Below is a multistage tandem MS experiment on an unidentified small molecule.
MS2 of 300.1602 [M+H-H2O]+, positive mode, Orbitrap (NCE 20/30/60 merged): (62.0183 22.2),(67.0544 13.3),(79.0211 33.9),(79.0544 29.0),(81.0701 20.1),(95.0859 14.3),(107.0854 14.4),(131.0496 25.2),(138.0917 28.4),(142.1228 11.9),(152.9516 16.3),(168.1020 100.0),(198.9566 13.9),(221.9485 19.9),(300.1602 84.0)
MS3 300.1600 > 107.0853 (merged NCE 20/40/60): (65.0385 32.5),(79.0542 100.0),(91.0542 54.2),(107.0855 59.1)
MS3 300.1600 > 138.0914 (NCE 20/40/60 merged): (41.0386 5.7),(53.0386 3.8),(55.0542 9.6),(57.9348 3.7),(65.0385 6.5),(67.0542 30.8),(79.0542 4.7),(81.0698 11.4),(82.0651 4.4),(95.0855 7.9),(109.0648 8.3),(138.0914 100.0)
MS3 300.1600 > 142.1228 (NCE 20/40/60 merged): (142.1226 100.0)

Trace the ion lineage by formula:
C18H22NO3+ -(C10H11NO3)-> C8H11+
C18H22NO3+ -(C10H10O2)-> C8H12NO+
C18H22NO3+ -(C10H6O2)-> C8H16NO+
formula: C18H23NO4
smiles: O=C(O)C(CC(=O)N1CCC2(CCOCC2)C1)c1ccccc1
